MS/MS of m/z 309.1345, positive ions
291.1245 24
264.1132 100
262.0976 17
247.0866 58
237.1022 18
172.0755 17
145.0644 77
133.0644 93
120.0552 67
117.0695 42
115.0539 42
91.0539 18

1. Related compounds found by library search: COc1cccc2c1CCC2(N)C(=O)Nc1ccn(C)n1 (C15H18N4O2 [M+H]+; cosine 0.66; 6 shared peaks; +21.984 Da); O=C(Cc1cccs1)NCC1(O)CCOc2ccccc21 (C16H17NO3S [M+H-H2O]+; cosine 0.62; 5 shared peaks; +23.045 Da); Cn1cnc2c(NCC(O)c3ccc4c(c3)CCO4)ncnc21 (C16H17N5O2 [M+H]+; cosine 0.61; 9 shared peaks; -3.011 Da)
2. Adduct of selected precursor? [M+H]+
3. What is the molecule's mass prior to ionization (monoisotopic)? 308.1273
4. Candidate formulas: C17H16N4O2 (-0.3 ppm), C8H18FN8O2P (-0.7 ppm), C12H19F3N4S (-3.3 ppm); 20 CHNOPSFCl formulas within 5 ppm
5. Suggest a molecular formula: C17H16N4O2
6. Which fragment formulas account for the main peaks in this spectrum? 291.1245 C17H15N4O+, 264.1132 C16H14N3O+, 262.0976 C16H12N3O+, 145.0644 C10H9O+, 133.0644 C9H9O+, 117.0695 C9H9+, 115.0539 C9H7+, 91.0539 C7H7+
7. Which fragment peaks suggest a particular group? 91.0539 = benzyl/tropylium
8. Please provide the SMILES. OC(CNc1ncnc2ncccc12)c1ccc2c(c1)CCO2
9. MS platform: Orbitrap ID-X
10. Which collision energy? NCE 60
